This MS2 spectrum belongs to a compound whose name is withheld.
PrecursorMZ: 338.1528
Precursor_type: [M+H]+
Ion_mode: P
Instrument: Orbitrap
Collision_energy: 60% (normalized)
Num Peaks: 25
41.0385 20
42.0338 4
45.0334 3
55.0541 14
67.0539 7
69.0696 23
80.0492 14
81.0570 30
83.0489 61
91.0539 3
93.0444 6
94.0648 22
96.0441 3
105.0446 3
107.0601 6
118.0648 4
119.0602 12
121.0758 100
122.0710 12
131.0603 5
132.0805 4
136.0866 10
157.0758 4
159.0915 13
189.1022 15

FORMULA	C16H23N3O3S
GROUPS	aniline nitrogen, sulfonamide, pyridine, pyrrolidine
SMILES	CC1CC(NS(=O)(=O)c2cccc(N3CC4COCC4C3)n2)C1
